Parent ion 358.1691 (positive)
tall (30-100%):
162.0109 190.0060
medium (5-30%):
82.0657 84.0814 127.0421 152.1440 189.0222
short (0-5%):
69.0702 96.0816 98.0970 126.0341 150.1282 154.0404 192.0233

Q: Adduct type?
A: [M+H]+
Q: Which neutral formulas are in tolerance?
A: C20H24ClN3O (+2.9 ppm), C14H23N5O6 (-8.4 ppm), C21H27NS2 (+9.3 ppm); 53 CHNOPSFCl formulas within 10 ppm
Q: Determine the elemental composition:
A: C20H24ClN3O
Q: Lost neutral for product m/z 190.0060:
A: C10H20N2
Q: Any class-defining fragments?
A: 84.0814 = tetrahydropyridinium (piperidine type)
Q: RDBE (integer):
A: 10
Q: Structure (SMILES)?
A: O=C(NC1CCN(C2CCCC2)CC1)c1cc(Cl)cc2cccnc12
Q: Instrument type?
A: Bruker timsTOF Pro 2
Q: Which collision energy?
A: 60 eV
Q: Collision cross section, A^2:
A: 187.0
